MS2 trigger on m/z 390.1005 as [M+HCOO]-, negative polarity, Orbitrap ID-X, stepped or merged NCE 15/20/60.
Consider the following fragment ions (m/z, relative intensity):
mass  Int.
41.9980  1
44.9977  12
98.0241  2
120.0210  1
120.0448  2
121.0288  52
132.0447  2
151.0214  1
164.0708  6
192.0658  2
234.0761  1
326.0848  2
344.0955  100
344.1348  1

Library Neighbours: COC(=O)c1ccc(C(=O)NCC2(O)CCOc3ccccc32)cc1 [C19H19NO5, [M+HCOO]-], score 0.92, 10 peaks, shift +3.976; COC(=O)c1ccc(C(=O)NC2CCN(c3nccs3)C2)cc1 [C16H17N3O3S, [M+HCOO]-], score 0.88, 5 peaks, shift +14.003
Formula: C18H19NO4S
Fragments: 344.0955 C18H18NO4S-; 121.0288 C7H5O2-; 44.9977 CHO2-
Smiles: O=C(NCC1(O)CCCc2sccc21)c1ccc(C(=O)OC)cc1
